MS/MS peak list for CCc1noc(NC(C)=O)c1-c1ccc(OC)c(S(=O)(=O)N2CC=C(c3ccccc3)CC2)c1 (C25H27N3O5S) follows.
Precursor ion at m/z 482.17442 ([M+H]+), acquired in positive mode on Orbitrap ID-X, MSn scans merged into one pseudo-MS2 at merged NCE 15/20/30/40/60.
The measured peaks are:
strong (>30%): 352.09573 162.05489 143.08536 128.06190 341.07983 172.03932
medium (5-30%): 200.07057 297.05403
